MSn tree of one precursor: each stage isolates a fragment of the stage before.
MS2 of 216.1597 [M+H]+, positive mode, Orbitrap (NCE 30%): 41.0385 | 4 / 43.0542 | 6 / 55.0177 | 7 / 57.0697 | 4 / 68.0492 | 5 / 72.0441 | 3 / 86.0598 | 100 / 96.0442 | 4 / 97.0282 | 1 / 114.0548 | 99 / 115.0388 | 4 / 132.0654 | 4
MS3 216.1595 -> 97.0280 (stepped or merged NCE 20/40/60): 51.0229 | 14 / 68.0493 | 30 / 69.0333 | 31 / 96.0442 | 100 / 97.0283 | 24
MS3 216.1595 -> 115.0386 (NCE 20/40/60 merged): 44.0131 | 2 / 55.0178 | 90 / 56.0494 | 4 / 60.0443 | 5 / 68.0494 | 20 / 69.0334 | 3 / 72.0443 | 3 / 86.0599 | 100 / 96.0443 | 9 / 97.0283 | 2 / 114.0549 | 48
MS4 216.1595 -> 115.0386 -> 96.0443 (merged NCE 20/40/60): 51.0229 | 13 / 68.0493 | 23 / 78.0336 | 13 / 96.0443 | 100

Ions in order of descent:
C11H22NO3+ -(C6H17NO)-> C5H5O2+
C11H22NO3+ -(C6H15N)-> C5H7O3+
1. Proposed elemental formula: C11H21NO3
2. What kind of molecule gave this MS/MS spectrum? Organic acids and derivatives > Carboxylic acids and derivatives > Amino acids, peptides, and analogues
3. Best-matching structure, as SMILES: CCCCCCOC(=O)CCC(=O)CN
4. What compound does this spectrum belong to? Hexaminolevulinate
